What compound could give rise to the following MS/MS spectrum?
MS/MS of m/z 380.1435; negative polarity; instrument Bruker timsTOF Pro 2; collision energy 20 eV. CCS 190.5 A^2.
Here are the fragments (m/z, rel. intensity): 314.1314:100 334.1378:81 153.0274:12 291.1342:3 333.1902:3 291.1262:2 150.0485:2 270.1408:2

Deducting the [M+HCOO]- adduct from the precursor gives 380.1435 - 44.9982 = 335.1453 Da.
Accurate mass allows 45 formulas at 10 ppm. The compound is C17H19F2N3O2 (+2.3 ppm, 9 rings plus double bonds).
Diagnostic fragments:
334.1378 C17H18F2N3O2-, loss of formic acid from the adduct (CH2O2)
314.1314 C17H17FN3O2-, loss of CH3FO2
153.0274 C7H3F2N2-, loss of C11H17NO4
The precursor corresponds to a C17H19F2N3O2 species with structure N#Cc1cc(F)c(N2CCC(C3OCCC3C(N)=O)CC2)c(F)c1.
Because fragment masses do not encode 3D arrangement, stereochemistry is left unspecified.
